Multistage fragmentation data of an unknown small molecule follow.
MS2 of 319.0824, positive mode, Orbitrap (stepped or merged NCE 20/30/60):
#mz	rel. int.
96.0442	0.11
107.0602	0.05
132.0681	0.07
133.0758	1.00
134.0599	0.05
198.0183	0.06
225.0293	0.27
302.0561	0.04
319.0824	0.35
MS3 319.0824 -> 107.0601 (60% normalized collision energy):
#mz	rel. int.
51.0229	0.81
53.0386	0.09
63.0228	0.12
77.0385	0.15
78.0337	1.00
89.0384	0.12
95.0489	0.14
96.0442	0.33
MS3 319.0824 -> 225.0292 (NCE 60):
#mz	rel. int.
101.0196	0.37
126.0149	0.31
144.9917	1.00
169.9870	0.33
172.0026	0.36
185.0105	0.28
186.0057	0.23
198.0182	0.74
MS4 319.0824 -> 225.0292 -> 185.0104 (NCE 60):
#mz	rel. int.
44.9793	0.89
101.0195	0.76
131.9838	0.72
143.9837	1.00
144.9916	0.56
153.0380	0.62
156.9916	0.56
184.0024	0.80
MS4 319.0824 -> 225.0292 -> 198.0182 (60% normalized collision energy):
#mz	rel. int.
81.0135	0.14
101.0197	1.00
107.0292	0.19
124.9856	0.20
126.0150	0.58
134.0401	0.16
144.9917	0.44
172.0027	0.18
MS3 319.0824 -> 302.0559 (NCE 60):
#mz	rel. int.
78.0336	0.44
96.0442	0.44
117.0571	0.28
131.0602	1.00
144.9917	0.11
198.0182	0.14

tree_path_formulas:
C15H13F2N4S+ -(C9H6F2N2S)-> C6H7N2+
C15H13F2N4S+ -(C5H6N2)-> C10H7F2N2S+ -(C2H2N)-> C8H5F2NS+
C15H13F2N4S+ -(C5H6N2)-> C10H7F2N2S+ -(CHN)-> C9H6F2NS+
C15H13F2N4S+ -(H3N)-> C15H10F2N3S+
What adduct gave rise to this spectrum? [M+H]+. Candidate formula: C15H12F2N4S. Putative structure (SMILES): Fc1cc(F)c2nc(NC3CN(c4ccccn4)C3)sc2c1.
